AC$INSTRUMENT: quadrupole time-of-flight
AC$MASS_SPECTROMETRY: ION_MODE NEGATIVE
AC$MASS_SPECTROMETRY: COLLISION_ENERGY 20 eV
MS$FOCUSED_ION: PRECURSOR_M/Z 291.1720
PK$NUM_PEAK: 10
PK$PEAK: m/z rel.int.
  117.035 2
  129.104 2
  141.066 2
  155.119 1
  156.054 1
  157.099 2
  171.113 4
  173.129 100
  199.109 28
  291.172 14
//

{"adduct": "[M-H]-", "formula": "C16H24N2O3", "smiles": "CCCC(NC(=O)Cc1ccccc1)C(=O)NCC(C)O"}
